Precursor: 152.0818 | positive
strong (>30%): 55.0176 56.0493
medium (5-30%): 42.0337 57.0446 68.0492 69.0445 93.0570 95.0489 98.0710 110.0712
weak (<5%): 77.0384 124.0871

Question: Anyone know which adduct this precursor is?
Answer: [M+H-H2O]+
Question: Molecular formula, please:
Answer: C7H11N3O2
Question: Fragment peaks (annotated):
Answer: 124.0871 C6H10N3+; 110.0712 C5H8N3+; 98.0710 C4H8N3+; 55.0176 C3H3O+
Question: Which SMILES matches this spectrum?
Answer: Cc1nnc(CCC(=O)O)n1C
Question: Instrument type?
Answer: Orbitrap ID-X
Question: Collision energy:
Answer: NCE 60%
